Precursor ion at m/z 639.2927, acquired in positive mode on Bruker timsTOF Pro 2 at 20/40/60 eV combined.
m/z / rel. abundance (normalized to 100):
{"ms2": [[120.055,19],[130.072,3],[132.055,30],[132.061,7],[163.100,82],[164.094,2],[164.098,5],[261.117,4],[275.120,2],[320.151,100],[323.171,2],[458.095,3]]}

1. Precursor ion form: [2M+H]+
2. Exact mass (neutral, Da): 319.1433
3. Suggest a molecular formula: C18H17N5O
4. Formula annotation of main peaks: 320.151 C18H18N5O+, 163.100 C8H11N4+, 132.055 C7H6N3+, 120.055 C6H6N3+
5. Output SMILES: CN(Cc1nnc2ccccn12)C(=O)Cc1c[nH]c2ccccc12
